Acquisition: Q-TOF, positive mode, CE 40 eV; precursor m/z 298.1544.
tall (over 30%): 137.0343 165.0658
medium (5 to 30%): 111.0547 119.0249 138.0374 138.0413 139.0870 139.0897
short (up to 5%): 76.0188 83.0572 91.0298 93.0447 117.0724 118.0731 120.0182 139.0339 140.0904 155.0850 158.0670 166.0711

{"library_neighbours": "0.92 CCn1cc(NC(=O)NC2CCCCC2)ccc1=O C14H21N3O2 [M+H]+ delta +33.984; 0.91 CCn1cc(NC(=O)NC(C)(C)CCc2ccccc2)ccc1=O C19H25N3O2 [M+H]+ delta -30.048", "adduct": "[M+H]+", "neutral_mass": "297.1477", "formula": "C17H19N3O2", "fragments": "165.0658 C8H9N2O2+, 137.0343 C6H5N2O2+, 119.0249 C6H3N2O+", "groups": "urea, benzene ring, pyridine", "name": "3-(2,3-dihydro-1H-inden-2-yl)-1-(1-ethyl-6-oxo-1,6-dihydropyridin-3-yl)urea", "smiles": "CCn1cc(NC(=O)NC2Cc3ccccc3C2)ccc1=O"}
